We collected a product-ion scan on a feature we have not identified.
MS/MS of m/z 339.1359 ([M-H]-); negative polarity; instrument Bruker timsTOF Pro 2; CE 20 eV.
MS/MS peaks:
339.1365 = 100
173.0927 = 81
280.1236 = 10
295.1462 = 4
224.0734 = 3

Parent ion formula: C16H20FN2O5-. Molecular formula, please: C16H21FN2O5. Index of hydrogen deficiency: 7. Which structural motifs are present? carboxylic acid, amide, alcohol, methoxy, tertiary amine, benzene ring, pyrrolidine. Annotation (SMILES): COc1ccc(CC(=O)N2CC(O)C(N(C)CC(=O)O)C2)cc1F. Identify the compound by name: 2-{[(4R)-1-[2-(3-fluoro-4-methoxyphenyl)acetyl]-4-hydroxypyrrolidin-3-yl](methyl)amino}acetic acid.
